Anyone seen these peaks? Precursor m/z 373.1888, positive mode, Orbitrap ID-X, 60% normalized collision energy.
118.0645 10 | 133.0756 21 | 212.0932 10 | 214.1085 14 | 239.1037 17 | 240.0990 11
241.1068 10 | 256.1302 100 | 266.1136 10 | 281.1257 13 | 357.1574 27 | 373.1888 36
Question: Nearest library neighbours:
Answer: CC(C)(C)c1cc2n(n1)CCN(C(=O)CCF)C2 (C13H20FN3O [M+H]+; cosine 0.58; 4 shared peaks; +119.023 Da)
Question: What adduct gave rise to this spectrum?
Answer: [M+H]+
Question: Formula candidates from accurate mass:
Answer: C20H20N8 (+1.2 ppm), C19H24F4N2O (-2.6 ppm), C16H28N4O4S (-4.3 ppm); 35 CHNOPSFCl formulas within 5 ppm
Question: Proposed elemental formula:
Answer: C20H20N8
Question: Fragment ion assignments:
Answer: 357.1574 C19H17N8+, 281.1257 C13H13N8+, 266.1136 C13H12N7+
Question: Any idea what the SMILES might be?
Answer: Cc1ccc(Nc2nc3c(N)nnc(N)c3nc2Nc2ccc(C)cc2)cc1
Question: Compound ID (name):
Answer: GNF-Pf-285
